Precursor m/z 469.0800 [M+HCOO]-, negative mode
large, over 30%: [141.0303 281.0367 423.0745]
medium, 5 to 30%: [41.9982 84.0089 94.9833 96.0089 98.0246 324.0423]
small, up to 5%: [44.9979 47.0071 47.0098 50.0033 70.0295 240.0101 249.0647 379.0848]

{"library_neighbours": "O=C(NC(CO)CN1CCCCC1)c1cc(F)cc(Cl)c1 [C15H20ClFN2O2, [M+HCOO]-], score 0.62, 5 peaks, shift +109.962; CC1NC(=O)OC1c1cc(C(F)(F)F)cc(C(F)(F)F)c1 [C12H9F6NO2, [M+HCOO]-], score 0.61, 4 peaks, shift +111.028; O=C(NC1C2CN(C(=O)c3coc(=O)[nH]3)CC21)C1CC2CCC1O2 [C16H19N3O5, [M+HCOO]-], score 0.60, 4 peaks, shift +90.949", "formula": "C18H15F3N4O3S", "rdbe": "12", "smiles": "C1(=O)NCC(CNC(=O)c2cc3c(C)nn(-c4cccc(C(F)(F)F)c4)c3s2)O1", "instrument": "Orbitrap ID-X", "collision_energy": "stepped or merged NCE 15/20/60"}
